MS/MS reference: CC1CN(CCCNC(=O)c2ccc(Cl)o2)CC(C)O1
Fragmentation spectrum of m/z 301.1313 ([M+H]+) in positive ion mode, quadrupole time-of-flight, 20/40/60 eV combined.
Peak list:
72.9843 5 C3H2Cl+
128.9748 100 C5H2ClO2+
158.0011 15 C6H5ClNO2+
186.0322 42 C8H9ClNO2+
301.1316 43 C14H22ClN2O3+
CCS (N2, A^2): 169.6
